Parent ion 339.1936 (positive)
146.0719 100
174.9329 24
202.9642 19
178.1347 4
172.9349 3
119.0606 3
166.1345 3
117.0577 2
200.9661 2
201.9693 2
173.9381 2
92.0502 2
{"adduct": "[M+H]+", "neutral_mass": "338.1855", "formula": "C18H22N6O", "rdbe": "11", "groups": "amide, pyridine, piperidine, pyrazole", "smiles": "Cc1nn(CC(=O)N2CCCC(c3ccnn3C)C2)c2ncccc12", "name": "1-[3-(1-methyl-1H-pyrazol-5-yl)piperidin-1-yl]-2-{3-methyl-1H-pyrazolo[3,4-b]pyridin-1-yl}ethan-1-one", "instrument": "Bruker timsTOF Pro 2", "collision_energy": "40 eV", "ccs": "171.3"}
